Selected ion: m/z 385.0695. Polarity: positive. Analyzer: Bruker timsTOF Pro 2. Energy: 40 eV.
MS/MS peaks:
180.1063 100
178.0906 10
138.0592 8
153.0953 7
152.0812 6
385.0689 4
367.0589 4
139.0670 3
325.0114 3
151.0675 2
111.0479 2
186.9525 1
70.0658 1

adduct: [M+H]+
formula: C16H17FN2O4S2
smiles: Cc1sc(C(=O)O)cc1S(=O)(=O)Nc1cc(F)cc(N2CCCC2)c1
